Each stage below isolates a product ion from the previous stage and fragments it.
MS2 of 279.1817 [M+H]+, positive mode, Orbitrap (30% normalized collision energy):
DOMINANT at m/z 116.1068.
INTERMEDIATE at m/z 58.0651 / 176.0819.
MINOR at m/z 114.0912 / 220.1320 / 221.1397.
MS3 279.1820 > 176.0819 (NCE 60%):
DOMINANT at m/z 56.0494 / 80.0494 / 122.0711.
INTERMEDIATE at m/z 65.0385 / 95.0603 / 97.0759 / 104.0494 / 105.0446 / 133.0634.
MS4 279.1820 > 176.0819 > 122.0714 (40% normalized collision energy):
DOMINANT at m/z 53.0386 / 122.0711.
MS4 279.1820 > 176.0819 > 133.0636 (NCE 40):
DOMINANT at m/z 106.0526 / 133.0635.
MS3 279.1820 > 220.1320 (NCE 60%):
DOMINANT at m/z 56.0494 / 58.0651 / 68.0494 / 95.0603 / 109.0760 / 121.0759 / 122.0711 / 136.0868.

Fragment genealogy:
C14H23N4O2+ -(C5H13NO)-> C9H10N3O+ -(C3H2O)-> C6H8N3+
C14H23N4O2+ -(C5H13NO)-> C9H10N3O+ -(C2H3O)-> C7H7N3+
C14H23N4O2+ -(C3H7O)-> C11H16N4O+
FORMULA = C14H22N4O2
SMILES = CCN(Cc1cc(-c2cnn(C)c2C)no1)C(C)CO
